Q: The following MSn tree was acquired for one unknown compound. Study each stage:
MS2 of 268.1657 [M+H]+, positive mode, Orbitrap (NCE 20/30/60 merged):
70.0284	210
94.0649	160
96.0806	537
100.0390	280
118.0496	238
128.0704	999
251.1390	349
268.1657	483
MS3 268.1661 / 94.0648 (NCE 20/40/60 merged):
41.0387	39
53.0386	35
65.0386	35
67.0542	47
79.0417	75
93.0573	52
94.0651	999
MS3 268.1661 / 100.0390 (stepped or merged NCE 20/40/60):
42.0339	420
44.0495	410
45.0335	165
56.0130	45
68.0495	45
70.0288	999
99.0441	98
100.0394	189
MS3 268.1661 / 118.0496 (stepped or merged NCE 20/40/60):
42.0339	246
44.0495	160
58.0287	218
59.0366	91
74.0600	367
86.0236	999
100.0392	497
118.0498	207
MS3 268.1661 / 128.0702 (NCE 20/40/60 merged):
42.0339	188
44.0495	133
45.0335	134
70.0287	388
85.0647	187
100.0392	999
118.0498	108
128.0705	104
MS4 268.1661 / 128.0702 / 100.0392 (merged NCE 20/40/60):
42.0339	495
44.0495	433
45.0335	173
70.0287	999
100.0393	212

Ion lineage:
C13H22N3O3+, minus C7H14N2O3 gives C6H8N+
C13H22N3O3+, minus C9H16N2O gives C4H6NO2+
C13H22N3O3+, minus C7H12N2O gives C6H10NO2+, minus C2H4 gives C4H6NO2+
- Which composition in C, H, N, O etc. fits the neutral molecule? C13H21N3O3
- Proposed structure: C(=O)(C(=O)N1CCC(OC)C1)N1CC(N)C2(CC2)C1
